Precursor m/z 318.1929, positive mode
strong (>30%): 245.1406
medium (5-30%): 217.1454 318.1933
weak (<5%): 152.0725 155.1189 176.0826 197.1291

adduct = [M+H]+
neutral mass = 317.1852
formula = C16H23N5O2
fragments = 245.1406 C13H17N4O+, 217.1454 C12H17N4+, 155.1189 C8H15N2O+
smiles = Cc1c(-c2cc(CN3CCCC3C(=O)N(C)C)on2)cnn1C
instrument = Bruker timsTOF Pro 2
collision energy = 20 eV
ccs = 179.3
